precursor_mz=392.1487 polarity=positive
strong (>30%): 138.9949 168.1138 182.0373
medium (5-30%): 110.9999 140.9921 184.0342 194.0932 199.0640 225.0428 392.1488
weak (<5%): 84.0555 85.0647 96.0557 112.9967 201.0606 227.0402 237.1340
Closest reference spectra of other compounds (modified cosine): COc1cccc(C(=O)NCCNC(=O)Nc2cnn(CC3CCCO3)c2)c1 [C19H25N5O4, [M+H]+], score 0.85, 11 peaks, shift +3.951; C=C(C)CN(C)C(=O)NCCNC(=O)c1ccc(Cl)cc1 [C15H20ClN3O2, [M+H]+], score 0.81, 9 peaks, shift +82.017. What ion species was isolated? [M+H]+. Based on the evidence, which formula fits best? C18H22ClN5O3. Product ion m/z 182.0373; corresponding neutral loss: C9H14N4O2. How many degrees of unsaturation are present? 10. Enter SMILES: O=C(NCCNC(=O)c1ccc(Cl)cc1)Nc1cnn(CC2CCCO2)c1. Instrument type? Bruker timsTOF Pro 2. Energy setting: stepped 20/40/60 eV. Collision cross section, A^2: 200.2.
